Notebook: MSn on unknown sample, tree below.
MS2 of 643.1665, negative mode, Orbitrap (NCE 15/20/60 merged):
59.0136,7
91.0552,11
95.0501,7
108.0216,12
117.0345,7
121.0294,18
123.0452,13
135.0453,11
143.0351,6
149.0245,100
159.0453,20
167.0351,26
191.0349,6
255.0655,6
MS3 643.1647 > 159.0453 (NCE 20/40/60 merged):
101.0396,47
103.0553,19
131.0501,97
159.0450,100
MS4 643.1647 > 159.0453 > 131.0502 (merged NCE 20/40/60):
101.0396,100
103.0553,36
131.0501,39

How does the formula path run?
C31H31O15- -(C21H24O13)-> C10H7O2- -(CO)-> C9H7O-
adduct	[M+HCOO]-
formula	C30H30O13
class	Lipids and lipid-like molecules / Saccharolipids
np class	Shikimates and Phenylpropanoids; Phenylethanoids (C6-C2); Phenylethanoids
name	Jacaglabroside b
smiles	O=C1C=CC(O)(CC(=O)OCC2OC(OC(=O)CC3(O)C=CC(=O)C=C3)C(OC(=O)Cc3ccccc3)C(O)C2O)C=C1
reported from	Jacaranda glabra
